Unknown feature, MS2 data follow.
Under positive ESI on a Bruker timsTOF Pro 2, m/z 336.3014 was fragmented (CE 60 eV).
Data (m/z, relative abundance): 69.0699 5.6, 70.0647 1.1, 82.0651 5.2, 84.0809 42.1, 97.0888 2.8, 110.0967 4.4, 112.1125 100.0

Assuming [M+H]+, what neutral mass results? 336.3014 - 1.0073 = 335.2941 Da.
Filtering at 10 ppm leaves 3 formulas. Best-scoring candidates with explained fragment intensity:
C20H37N3O +1.4 ppm, 100%
C17H38FN3O2 -2.0 ppm, 0%
C13H34FN9 +6.0 ppm, 94%
C20H37N3O explains the most fragment signal, so it is taken as the formula (+1.4 ppm, 4 rings plus double bonds).
Main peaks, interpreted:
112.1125 C7H14N+, loss of C13H24N2O
110.0967 C7H12N+, loss of C13H26N2O
84.0809 C5H10N+, loss of C15H28N2O; tetrahydropyridinium (piperidine type)
82.0651 C5H8N+, loss of C15H30N2O
69.0699 C5H9+, loss of C15H29N3O
The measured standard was 1'-ethyl-N-{[1-(propan-2-yl)cyclopropyl]methyl}-[1,4'-bipiperidine]-4-carboxamide (C20H37N3O), SMILES CCN1CCC(N2CCC(C(=O)NCC3(C(C)C)CC3)CC2)CC1.
